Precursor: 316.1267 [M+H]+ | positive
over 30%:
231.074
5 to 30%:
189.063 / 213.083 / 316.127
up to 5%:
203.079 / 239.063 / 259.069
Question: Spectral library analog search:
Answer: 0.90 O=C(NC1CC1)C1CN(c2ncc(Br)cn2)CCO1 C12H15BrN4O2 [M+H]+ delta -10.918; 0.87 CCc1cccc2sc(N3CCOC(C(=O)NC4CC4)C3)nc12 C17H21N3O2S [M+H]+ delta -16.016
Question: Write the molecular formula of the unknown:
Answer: C14H16F3N3O2
Question: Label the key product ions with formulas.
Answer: 231.074 C10H10F3N2O+; 213.083 C10H11F2N2O+; 203.079 C9H10F3N2+; 189.063 C8H8F3N2+
Question: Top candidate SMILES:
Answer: O=C(NC1CC1)C1CN(c2ncccc2C(F)(F)F)CCO1
Question: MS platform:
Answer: Orbitrap ID-X
Question: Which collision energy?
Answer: 30% (normalized)
